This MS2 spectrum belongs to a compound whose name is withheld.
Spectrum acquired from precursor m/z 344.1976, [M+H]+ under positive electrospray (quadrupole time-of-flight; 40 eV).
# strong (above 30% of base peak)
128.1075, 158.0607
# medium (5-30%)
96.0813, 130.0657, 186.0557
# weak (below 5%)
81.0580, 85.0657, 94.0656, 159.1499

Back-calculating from [M+H]+, 344.1976 - 1.0073 yields a neutral mass of 343.1903 Da.
Even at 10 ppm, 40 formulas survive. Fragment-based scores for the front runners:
C10H27FN7O3P +1.8 ppm, 49%
C19H25N3O3 +2.1 ppm, 99%
C9H23F2N9O3 +3.3 ppm, 95%
C24H25NO -9.6 ppm, 92%
C15H21N9O +10.0 ppm, 93%
Formula C19H25N3O3 matches the most product ion signal (+2.1 ppm, 9 rings plus double bonds).
Product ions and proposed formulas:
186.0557 C11H8NO2+, loss of C8H18N2O
158.0607 C10H8NO+, loss of C9H18N2O2
130.0657 C9H8N+, loss of C10H18N2O3
128.1075 C7H14NO+, loss of C12H12N2O2
96.0813 C6H10N+, loss of C13H16N2O3
Putative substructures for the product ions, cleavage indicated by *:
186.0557 *C(=O)Cc1cc2ccccc2[nH]c1=O
158.0607 *Cc1cc2ccccc2[nH]c1=O
128.1075 *CC1CC(OC)CN1C
96.0813 *CC1CC(*)CN1C
ID: COC1CC(CN(C)C(=O)Cc2cc3ccccc3[nH]c2=O)N(C)C1  FORMULA: C19H25N3O3
